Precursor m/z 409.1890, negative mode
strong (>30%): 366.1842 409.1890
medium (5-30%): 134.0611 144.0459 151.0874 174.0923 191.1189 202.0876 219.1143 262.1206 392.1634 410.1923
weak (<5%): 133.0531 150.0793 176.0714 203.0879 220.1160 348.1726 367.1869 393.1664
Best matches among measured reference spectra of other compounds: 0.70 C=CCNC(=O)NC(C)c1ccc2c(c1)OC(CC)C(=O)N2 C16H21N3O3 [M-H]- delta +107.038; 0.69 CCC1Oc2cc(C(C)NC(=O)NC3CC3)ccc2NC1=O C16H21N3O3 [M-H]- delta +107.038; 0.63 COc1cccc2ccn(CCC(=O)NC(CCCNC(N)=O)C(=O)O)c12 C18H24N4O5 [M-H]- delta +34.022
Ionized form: [M-H]-
Monoisotopic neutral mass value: 410.1954
Neutral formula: C22H26N4O4
What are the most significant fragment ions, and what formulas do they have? 392.1634 C22H22N3O4-, 366.1842 C21H24N3O3-, 219.1143 C12H15N2O2-
Which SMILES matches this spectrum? CCC1Oc2cc(C(C)NC(=O)NCc3ccc(CC(N)=O)cc3)ccc2NC1=O
Instrument: Bruker timsTOF Pro 2
CE: stepped 20/40/60 eV
Collision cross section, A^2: 194.7
